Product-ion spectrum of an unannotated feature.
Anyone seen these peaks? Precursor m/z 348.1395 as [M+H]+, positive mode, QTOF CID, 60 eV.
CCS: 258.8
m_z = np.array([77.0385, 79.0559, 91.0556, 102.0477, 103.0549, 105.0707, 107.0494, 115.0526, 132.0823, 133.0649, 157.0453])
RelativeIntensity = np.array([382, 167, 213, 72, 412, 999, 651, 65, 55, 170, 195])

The [M+H]+ assignment implies a neutral mass of 348.1395 - 1.0073 = 347.1322 Da.
Formula: C19H19F2NO3, -3.1 ppm, RDBE 10 (one of 71 candidates at 10 ppm).
Product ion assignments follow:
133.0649 C9H9O+, loss of C10H11F2NO2
115.0526 C9H7+, loss of C10H13F2NO3
107.0494 C7H7O+, loss of C12H13F2NO2; hydroxybenzyl
77.0385 C6H5+, loss of C13H15F2NO3; phenyl
Product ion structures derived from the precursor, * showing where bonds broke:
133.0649 *C1c2ccccc2CC1O
115.0526 *C1Cc2ccccc2C1*
107.0494 *Cc1ccc(O*)cc1
Output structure O=C(CCc1ccc(OC(F)F)cc1)NC1c2ccccc2CC1O, formula C19H19F2NO3.
